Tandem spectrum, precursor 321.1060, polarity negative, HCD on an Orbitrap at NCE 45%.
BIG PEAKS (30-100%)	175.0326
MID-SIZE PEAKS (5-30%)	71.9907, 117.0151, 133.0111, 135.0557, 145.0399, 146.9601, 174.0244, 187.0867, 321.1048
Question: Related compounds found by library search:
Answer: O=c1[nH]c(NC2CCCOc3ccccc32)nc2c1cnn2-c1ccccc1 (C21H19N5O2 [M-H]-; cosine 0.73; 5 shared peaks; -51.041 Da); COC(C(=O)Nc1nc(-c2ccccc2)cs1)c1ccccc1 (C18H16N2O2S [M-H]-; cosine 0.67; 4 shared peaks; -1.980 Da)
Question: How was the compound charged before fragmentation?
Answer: [M-H]-
Question: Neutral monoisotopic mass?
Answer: 322.1140
Question: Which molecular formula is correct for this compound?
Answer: C19H18N2OS
Question: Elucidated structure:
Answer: CCC(C(=O)Nc1nc(-c2ccccc2)cs1)c1ccccc1
